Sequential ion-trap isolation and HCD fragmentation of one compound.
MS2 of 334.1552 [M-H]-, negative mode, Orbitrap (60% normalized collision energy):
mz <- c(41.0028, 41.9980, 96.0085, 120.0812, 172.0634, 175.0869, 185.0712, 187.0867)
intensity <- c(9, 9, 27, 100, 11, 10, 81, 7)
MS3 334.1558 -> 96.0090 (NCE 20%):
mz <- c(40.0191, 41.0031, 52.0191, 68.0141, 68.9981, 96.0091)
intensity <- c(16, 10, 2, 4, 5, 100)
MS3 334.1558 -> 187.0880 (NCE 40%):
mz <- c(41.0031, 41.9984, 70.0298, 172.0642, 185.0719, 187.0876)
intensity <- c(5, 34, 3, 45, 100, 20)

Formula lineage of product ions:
C20H20N3O2- -(C9H9NO)-> C11H11N2O-
FORMULA: C20H21N3O2
SMILES: c1c(NC(=O)Cn2[nH]c(-c3ccc(C)cc3)cc2=O)ccc(C)c1C
NAME: N-(3,4-DIMETHYLPHENYL)-2-[3-(4-METHYLPHENYL)-5-OXO-2,5-DIHYDRO-1H-PYRAZOL-1-YL]ACETAMIDE
